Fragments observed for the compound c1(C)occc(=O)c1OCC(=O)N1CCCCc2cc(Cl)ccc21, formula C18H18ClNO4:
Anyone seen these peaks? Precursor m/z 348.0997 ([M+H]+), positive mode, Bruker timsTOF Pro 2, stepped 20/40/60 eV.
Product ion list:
# Mass,RelativeIntensity,ion
109.029,5,C6H5O2+
139.040,100,C7H7O3+
167.035,63,C8H7O4+
348.101,18,C18H19ClNO4+
